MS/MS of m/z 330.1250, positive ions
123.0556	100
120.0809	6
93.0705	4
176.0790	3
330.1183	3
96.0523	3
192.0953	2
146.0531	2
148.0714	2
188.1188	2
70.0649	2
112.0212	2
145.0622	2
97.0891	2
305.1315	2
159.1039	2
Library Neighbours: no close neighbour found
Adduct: [M+Na]+
Candidate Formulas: C15H21N3O2S (+1.1 ppm), C10H22ClN7S (+3.9 ppm), C14H26ClNO2S (-4.9 ppm), C7H17F4N7O2 (-7.2 ppm), C12H25N3O2S2 (-9.9 ppm); 32 CHNOPSFCl formulas within 10 ppm
Formula: C15H21N3O2S
Smiles: CCc1ccc(C(=O)N2CCC(N3CCNC3=O)CC2)s1
Instrument: Bruker timsTOF Pro 2
Collision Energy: 40 eV
Ccs: 176.9
